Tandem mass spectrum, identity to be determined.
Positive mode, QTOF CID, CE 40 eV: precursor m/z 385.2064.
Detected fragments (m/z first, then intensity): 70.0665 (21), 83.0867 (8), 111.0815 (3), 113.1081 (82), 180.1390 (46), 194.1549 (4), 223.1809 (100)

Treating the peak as [M+H]+ leaves a neutral of 385.2064 - 1.0073 = 384.1991 Da.
Elemental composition C21H28N4OS (+1.9 ppm, RDBE 10), picked from 65 formulas within 10 ppm.
Reading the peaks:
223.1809 C13H23N2O+, loss of C8H6N2S
194.1549 C12H20NO+, loss of C9H9N3S
180.1390 C11H18NO+, loss of C10H11N3S
113.1081 C6H13N2+, loss of C15H16N2OS
111.0815 C7H11O+, loss of C14H18N4S
83.0867 C6H11+, loss of C15H18N4OS
70.0665 C4H8N+, loss of C17H21N3OS
Annotation: O=C(CC1CCCC1)NC1CCN(Cc2nnc(-c3ccccc3)s2)CC1, C21H28N4OS
